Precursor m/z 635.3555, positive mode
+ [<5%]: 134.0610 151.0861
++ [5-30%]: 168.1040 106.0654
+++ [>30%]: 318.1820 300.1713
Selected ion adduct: [2M+H]+
Neutral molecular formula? C17H23N3O3
Ion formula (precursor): C34H47N6O6+
Determine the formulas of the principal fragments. 318.1820 C17H24N3O3+; 300.1713 C17H22N3O2+; 106.0654 C7H8N+
Suggested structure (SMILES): CCc1cccnc1C(=O)NC1CCC(=O)NC1C1CCCO1
Instrument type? Bruker timsTOF Pro 2
CE: stepped 20/40/60 eV
CCS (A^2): 266.8
